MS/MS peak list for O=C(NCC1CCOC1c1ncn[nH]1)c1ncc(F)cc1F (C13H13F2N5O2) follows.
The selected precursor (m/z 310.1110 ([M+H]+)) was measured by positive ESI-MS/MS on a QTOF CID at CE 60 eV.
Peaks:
78.035 (71), 80.050 (25), 82.041 (56), 83.050 (66, C5H7O+), 95.061 (54), 107.049 (32), 114.015 (999, C5H2F2N+), 120.056 (39), 122.072 (152), 132.026 (42), 134.072 (32), 142.010 (147, C6H2F2NO+)
Ion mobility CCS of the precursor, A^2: 166.5
